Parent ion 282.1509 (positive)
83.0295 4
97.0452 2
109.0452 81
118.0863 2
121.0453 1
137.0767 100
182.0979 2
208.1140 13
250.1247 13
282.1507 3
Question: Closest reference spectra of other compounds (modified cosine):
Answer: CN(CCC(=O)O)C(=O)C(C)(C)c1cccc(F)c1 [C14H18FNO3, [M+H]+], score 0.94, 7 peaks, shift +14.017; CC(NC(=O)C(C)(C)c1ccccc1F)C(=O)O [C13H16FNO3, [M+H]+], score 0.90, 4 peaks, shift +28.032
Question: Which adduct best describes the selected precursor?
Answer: [M+H]+
Question: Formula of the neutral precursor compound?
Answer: C15H20FNO3
Question: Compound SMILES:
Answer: COC(=O)CC(C)NC(=O)C(C)(C)c1ccc(F)cc1
Question: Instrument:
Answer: Bruker timsTOF Pro 2
Question: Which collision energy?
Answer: 20/40/60 eV combined
Question: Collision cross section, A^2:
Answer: 162.4
